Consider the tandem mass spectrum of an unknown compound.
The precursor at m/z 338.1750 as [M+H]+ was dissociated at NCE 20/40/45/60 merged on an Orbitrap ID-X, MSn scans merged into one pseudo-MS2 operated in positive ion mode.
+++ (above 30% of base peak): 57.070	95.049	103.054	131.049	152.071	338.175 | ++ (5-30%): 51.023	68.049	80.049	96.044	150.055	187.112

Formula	C21H23NO3
Rdbe	11
Groups	amide, benzene ring
Smiles	CC(C)(C)c1ccc(C=CC(=O)Nc2ccc3c(c2)OCCO3)cc1
